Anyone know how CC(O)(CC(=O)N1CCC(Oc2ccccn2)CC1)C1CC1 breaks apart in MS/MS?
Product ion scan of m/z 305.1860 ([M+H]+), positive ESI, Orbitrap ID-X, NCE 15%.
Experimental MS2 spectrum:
81.0698 27
82.0650 20
84.0807 58
96.0443 38
109.0647 310
110.0600 44
150.0913 74
192.1381 999
204.1018 287
205.0971 31
287.1754 904
